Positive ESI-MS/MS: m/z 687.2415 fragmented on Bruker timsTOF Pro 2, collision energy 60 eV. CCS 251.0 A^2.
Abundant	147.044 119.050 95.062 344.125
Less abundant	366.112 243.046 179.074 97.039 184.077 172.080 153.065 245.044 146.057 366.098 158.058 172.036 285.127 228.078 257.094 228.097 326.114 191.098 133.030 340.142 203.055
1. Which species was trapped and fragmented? [2M+H]+
2. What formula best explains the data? C17H17N3O5
3. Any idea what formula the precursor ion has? C34H35N6O10+
4. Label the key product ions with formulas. 344.125 C17H18N3O5+; 147.044 C9H7O2+; 119.050 C8H7O+; 97.039 C4H5N2O+; 95.062 C5H7N2+
5. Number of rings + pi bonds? 11
6. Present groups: lactone, amide, benzene ring
7. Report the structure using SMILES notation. Cc1noc(COC2CN(C(=O)C3Cc4ccccc4C(=O)O3)C2)n1
